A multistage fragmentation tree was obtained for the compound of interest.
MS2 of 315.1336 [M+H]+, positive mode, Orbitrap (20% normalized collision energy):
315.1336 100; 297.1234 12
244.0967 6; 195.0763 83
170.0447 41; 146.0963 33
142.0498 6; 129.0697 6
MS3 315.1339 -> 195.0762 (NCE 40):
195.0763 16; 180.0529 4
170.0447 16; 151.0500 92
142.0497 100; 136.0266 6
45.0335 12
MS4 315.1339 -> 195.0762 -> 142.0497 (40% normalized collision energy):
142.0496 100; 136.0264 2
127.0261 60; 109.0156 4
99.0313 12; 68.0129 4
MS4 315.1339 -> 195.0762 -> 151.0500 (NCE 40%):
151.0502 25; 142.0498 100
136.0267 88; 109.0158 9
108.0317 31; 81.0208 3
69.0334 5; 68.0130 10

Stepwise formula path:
C17H19N2O4+ -(C8H8O)-> C9H11N2O3+ -(C3H3N)-> C6H8NO3+
C17H19N2O4+ -(C8H8O)-> C9H11N2O3+ -(C2H4O)-> C7H7N2O2+
1. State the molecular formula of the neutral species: C17H18N2O4
2. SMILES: C1CN(C(=O)c2cc(=O)c(OC)c[nH]2)CC(c2ccccc2)O1
